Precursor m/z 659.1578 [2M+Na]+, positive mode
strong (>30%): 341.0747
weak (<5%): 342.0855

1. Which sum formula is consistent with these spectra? C13H16F2N2O3S
2. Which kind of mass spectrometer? Bruker timsTOF Pro 2
3. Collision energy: stepped 20/40/60 eV
4. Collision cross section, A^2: 228.2
